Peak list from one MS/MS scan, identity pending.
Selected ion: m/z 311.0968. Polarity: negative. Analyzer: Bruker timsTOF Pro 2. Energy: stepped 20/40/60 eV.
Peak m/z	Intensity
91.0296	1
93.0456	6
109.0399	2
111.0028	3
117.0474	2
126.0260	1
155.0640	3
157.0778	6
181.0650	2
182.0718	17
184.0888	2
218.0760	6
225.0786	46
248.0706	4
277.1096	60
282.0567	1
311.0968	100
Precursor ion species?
[M-H]-
Elemental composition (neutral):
C16H16N4OS
Notes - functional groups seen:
amide, pyridine, thiazole
Structure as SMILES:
CCc1cnc(NC(=O)c2cccn2Cc2ccncc2)s1
